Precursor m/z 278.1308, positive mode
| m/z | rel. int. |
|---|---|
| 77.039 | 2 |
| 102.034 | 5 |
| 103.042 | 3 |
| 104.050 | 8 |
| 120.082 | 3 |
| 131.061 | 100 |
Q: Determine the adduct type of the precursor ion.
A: [M+H]+
Q: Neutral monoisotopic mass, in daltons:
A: 277.1227
Q: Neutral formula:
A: C14H16FN3O2
Q: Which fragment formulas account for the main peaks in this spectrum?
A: 131.061 C8H7N2+; 104.050 C4H7FNO+; 102.034 C7H4N+
Q: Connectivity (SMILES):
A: N#Cc1ccc(NCC(=O)N2CC(OCCF)C2)cc1
Q: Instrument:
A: Bruker timsTOF Pro 2
Q: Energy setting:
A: 40 eV
Q: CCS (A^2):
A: 172.3
